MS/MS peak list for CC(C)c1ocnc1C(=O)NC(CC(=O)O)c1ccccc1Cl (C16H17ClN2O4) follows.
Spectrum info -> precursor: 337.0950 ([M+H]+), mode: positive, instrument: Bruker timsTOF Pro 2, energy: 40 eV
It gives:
Abundant, above 30% of base peak: 138.056 / 141.011. Less abundant, 5-30%: 113.016 / 77.039. Low abundance, below 5%: 82.065 / 110.061 / 165.011.
Ion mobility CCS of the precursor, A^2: 176.1
